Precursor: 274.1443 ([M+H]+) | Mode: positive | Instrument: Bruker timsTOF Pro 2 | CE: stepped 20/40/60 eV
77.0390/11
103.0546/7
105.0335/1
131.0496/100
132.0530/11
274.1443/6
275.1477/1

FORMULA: C16H19NO3
FRAGMENTS: 131.0496 C9H7O+; 103.0546 C8H7+; 77.0390 C6H5+
SMILES: N1(Cc2cc3ccccc3o2)CCC(C)(C(=O)O)CC1
NAME: 1-[(1-benzofuran-2-yl)methyl]-4-methylpiperidine-4-carboxylic acid
